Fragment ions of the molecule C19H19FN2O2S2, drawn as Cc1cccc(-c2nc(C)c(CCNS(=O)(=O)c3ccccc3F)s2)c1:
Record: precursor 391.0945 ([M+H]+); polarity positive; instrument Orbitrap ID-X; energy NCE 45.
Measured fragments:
mz,intensity,formula
58.995,3,
65.038,9,
99.026,32,C5H7S+
118.065,3,
158.991,9,C6H4FO2S+
188.018,6,C7H7FNO2S+
202.068,3,C12H12NS+
203.076,78,C12H13NS+
204.084,5,C12H14NS+
216.084,100,C13H14NS+
231.095,2,C13H15N2S+
391.094,23,C19H20FN2O2S2+
